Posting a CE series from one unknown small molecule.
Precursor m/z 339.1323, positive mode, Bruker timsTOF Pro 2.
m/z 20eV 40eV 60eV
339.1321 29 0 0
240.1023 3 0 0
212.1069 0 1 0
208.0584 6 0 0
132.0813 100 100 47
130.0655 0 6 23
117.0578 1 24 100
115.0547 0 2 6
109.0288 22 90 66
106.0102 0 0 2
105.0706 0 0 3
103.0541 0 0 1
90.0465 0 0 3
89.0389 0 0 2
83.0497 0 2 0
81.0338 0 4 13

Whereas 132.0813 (C9H10N+) is the most intense fragment under gentle conditions, 117.0578 (C8H7N+) prevails under harsh ones.
1. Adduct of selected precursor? [M+H]+
2. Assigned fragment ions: 132.0813 C9H10N+, 130.0655 C9H8N+, 117.0578 C8H7N+, 109.0288 C6H5O2+, 81.0338 C5H5O+
3. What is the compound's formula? C17H17F3N2O2
4. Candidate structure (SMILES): Cc1cc(C(=O)N(CC(F)(F)F)C2CCCc3cccnc32)co1
